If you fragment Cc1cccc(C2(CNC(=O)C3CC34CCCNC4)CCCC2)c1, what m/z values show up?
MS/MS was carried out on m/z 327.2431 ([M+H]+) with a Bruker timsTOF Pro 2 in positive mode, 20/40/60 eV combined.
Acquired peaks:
# m/e  Int.
327.244  80.9
232.170  14.4
138.092  7.7
105.071  22.9
96.082  100.0
84.082  4.7
81.058  5.6
80.051  5.6
CCS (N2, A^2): 183.6
